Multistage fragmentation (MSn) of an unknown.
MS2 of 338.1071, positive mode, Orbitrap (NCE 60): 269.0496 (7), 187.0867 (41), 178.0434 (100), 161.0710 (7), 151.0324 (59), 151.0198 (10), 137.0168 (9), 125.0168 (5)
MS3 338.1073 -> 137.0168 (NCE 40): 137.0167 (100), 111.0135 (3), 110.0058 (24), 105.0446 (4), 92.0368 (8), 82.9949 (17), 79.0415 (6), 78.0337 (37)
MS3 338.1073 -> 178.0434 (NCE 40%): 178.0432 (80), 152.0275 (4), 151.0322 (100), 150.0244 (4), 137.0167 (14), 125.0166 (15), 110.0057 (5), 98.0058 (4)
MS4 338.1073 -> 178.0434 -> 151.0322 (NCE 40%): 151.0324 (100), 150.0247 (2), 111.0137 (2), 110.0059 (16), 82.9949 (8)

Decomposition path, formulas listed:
C17H16N5OS+ -(C11H11N3O)-> C6H5N2S+
C17H16N5OS+ -(C9H8N2O)-> C8H8N3S+ -(CHN)-> C7H7N2S+
ADDUCT: [M+H]+
FORMULA: C17H15N5OS
SMILES: c1ccc2oc(N3CCN(c4nc5cnccc5s4)CC3)nc2c1
